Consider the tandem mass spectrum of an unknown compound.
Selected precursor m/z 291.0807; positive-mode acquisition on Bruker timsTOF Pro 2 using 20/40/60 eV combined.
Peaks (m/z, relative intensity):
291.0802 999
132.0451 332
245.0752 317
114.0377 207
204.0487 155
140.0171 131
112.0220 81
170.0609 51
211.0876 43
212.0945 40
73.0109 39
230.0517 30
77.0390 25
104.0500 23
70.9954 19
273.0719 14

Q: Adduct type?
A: [M+H]+
Q: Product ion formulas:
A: 245.0752 C13H13N2OS+; 140.0171 C6H6NOS+; 132.0451 C8H6NO+; 114.0377 C5H8NS+; 112.0220 C5H6NS+
Q: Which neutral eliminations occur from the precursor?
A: CH2O2 (formic acid (or H2O + CO)) to 245.0752
Q: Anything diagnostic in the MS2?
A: 77.0390 = phenyl
Q: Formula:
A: C14H14N2O3S
Q: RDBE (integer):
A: 9
Q: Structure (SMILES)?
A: Cc1nc(C)c(C(=O)Nc2cccc(CC(=O)O)c2)s1
